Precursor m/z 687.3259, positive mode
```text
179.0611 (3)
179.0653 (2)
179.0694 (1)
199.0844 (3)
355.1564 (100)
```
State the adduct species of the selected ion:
[2M+Na]+
Composition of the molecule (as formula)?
C17H24N4OS
Main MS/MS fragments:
355.1564 C17H24N4NaOS+; 179.0611 C7H12N2NaS+
Compute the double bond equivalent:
8
Top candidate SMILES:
Cc1csc(C(C)CNC(=O)NCc2cccc(N(C)C)c2)n1
Instrument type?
Bruker timsTOF Pro 2
Collision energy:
20/40/60 eV combined
CCS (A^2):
253.7
